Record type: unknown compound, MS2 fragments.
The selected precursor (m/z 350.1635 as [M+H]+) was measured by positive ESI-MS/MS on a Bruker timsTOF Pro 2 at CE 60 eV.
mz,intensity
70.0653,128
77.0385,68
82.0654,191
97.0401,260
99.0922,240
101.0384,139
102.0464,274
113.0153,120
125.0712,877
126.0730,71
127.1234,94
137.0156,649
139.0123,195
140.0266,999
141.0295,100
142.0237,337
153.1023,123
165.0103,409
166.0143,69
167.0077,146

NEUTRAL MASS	349.1557
PRECURSOR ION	C18H25ClN3O2+
FRAGMENTS	165.0103 C9H6ClO+, 140.0266 C7H7ClN+, 137.0156 C8H6Cl+, 125.0712 C6H9N2O+, 102.0464 C8H6+, 99.0922 C5H11N2+, 97.0401 C4H5N2O+, 82.0654 C5H8N+
DIAGNOSTIC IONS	70.0653 = pyrrolinium (proline/pyrrolidine immonium)
FORMULA	C18H24ClN3O2
RDBE	8
GROUPS	amide, tertiary amine, benzene ring, pyrrolidine, aryl chloride
SMILES	CC(=O)NC(CC(=O)N1CCC(N2CCC2)C1)c1ccc(Cl)cc1
